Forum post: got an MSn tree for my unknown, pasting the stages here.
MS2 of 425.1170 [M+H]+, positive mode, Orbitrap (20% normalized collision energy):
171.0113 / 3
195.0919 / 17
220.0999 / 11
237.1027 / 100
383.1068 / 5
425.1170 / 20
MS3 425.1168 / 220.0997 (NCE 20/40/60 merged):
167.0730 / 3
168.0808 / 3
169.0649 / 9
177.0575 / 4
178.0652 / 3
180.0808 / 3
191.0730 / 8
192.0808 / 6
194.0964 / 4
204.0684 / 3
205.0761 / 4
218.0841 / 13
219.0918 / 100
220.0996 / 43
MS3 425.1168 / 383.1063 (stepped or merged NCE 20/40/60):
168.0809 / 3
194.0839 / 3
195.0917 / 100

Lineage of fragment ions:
C22H21N2O5S+, minus C2H2O gives C20H19N2O4S+
Assigned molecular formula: C22H20N2O5S
Candidate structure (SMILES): COc1ccc(S(=O)(=O)N(C(C)=O)c2ccccc2C=Cc2cc[n+]([O-])cc2)cc1
